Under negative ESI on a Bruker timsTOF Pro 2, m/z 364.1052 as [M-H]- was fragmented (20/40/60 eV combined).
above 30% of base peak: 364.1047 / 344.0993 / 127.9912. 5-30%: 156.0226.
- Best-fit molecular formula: C15H19ClF3N3O2
- Which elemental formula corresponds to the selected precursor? C15H18ClF3N3O2-
- What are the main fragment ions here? 344.0993 C15H17ClF2N3O2-, 156.0226 C7H7ClNO-, 127.9912 C5H3ClNO-
- Deduced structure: CCOc1ncc(C(=O)NC2CCCN(CC(F)(F)F)C2)cc1Cl
- Common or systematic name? 5-chloro-6-ethoxy-N-[1-(2,2,2-trifluoroethyl)piperidin-3-yl]pyridine-3-carboxamide
